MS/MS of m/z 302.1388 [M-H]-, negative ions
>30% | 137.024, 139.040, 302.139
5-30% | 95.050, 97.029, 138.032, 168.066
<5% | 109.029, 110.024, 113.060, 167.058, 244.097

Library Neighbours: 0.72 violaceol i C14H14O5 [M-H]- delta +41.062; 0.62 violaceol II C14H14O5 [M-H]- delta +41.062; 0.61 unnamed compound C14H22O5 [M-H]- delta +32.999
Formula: C17H21NO4
Rdbe: 8
Groups: phenol; alcohol; secondary amine; benzene ring
Smiles: CC(Cc1ccc(O)cc1)NCC(O)c1cc(O)cc(O)c1
Name: fenoterol
Instrument: Orbitrap ID-X
Collision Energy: NCE 30%
